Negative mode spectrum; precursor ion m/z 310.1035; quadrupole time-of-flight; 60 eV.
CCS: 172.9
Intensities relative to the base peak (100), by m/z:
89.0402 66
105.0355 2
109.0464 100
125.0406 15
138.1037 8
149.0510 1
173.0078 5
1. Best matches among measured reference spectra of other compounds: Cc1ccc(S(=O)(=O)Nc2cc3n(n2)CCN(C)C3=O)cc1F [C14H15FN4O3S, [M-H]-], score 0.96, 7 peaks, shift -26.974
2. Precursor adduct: [M-H]-
3. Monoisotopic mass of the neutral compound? 311.1104
4. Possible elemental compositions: C14H18FN3O2S (+1.3 ppm), C12H20F2NO4P (+3.1 ppm), C17H17N3OS (+5.0 ppm), C15H19FNO3P (+6.8 ppm), C11H20Cl2FN5 (+9.0 ppm); 39 CHNOPSFCl formulas within 10 ppm
5. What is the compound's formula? C14H18FN3O2S
6. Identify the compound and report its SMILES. CCCCc1cc(NS(=O)(=O)c2cc(C)cc(F)c2)[nH]n1
